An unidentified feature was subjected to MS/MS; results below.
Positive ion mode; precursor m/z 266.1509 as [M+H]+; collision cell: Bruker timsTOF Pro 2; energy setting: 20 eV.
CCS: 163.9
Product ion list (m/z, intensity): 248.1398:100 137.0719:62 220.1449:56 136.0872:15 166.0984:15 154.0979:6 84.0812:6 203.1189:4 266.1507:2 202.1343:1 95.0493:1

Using [M+H]+, the arithmetic 266.1509 - 1.0073 gives 265.1436 Da for M.
11 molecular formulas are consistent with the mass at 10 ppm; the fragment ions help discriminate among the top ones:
C11H24NO4P -2.5 ppm, 94%
C12H24ClNO3 -3.2 ppm, 92%
C13H19N3O3 +3.7 ppm, 100%
C7H20N7O2P +7.6 ppm, 71%
The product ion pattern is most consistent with C13H19N3O3 (mass error +3.7 ppm, RDBE 6).
Main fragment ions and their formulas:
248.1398 C13H18N3O2+, loss of water (H2O)
220.1449 C12H18N3O+, loss of formic acid (or H2O + CO) (CH2O2)
166.0984 C8H12N3O+, loss of C5H8O2
154.0979 C7H12N3O+, loss of C6H8O2
137.0719 C7H9N2O+, loss of C6H11NO2
136.0872 C7H10N3+, loss of C6H10O3
84.0812 C5H10N+, loss of C8H10N2O3
Formula C13H19N3O3 - structure CC(C)c1cc(C(=O)NCC2(C(=O)O)CCC2)n[nH]1.
